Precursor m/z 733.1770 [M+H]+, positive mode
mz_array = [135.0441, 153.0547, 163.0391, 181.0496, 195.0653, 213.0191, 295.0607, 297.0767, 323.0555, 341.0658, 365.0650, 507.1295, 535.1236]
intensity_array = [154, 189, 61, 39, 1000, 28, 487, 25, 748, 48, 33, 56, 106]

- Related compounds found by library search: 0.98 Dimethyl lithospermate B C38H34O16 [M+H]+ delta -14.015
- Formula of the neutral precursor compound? C37H32O16
- Which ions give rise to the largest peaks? 323.0555 C18H11O6+; 295.0607 C17H11O5+; 195.0653 C10H11O4+
- Rings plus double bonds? 22
- What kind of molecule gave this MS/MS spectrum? Phenylpropanoids and polyketides / 2-arylbenzofuran flavonoids
- Present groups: carboxylic acid, ester, phenol, methoxy, benzene ring
- Translate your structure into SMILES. COC(=O)C(Cc1ccc(O)c(O)c1)OC(=O)C=Cc1ccc(O)c2c1C(C(=O)OC(Cc1ccc(O)c(O)c1)C(=O)O)C(c1ccc(O)c(O)c1)O2
- Compound: 9'-Methyl lithospermate B
- MS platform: Orbitrap ID-X
- Energy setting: NCE 20%
